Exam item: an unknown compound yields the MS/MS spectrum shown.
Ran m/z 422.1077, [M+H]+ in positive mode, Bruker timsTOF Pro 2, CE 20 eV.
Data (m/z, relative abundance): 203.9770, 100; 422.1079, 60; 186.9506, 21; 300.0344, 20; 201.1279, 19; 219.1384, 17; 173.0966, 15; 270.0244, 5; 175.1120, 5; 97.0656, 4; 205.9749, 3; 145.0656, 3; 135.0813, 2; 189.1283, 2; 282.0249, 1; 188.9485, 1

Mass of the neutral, [M+H]+ basis: 422.1077 - 1.0073 = 421.1004 Da
Elemental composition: C19H24BrN3O3, +0.8 ppm, RDBE 9.
Annotated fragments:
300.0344 C11H15BrN3O2+, loss of C8H10O
219.1384 C14H19O2+, loss of C5H6BrN3O
203.9770 C5H7BrN3O+, loss of C14H18O2
201.1279 C14H17O+, loss of C5H8BrN3O2
186.9506 C5H4BrN2O+, loss of C14H21NO2
Explained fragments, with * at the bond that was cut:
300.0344 *C1(CNC(=O)c2nn(C)cc2Br)CCOCC1
219.1384 *CC1(c2ccc(OCC)cc2)CCOCC1
203.9770 *NC(=O)c1nn(C)cc1Br
186.9506 *C(=O)c1nn(C)cc1Br
Formula C19H24BrN3O3 - structure CCOc1ccc(C2(CNC(=O)c3nn(C)cc3Br)CCOCC2)cc1.
